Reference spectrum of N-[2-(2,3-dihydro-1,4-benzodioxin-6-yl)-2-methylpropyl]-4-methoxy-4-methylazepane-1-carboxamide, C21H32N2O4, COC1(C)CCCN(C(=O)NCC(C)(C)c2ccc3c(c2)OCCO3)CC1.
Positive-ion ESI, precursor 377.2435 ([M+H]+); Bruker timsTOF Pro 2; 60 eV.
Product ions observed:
30-100%:
83.086 [C6H11+]	95.086 [C7H11+]	112.112 [C7H14N+]	149.060 [C9H9O2+]
5-30%:
67.055 [C5H7+]	70.065 [C4H8N+]	77.038 [C6H5+]	81.070 [C6H9+]	91.055 [C7H7+]	93.070 [C7H9+]	96.081 [C6H10N+]	102.055	110.097 [C7H12N+]	120.081 [C8H10N+]	121.065 [C8H9O+]	123.044 [C7H7O2+]	136.052 [C8H8O2+]	137.060 [C8H9O2+]	138.092 [C8H12NO+]	163.077 [C10H11O2+]
Ion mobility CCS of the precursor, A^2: 188.4
